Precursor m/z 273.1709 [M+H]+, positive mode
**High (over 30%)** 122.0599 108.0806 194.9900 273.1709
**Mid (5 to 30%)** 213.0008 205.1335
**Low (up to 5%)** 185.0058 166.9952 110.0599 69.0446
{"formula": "C15H20N4O", "rdbe": "8", "groups": "amide, piperidine, imidazole", "smiles": "Cc1ccc(C(=O)N2CCC(n3ccnc3)CC2)n1C", "instrument": "Orbitrap ID-X", "collision_energy": "NCE 20%"}
